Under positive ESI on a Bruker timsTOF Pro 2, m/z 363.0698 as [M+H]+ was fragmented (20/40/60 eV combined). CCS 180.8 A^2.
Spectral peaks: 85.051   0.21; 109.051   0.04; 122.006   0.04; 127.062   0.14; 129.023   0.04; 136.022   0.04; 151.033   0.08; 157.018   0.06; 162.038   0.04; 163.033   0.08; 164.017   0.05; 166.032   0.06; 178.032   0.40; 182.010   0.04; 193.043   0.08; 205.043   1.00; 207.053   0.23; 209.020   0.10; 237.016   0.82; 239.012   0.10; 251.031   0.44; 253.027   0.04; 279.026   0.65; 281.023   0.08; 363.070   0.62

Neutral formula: C14H14N6O2S2. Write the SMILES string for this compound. O=C(CSCc1nc2sc3c(c2c(=O)[nH]1)CCC3)Nc1nnc[nH]1.
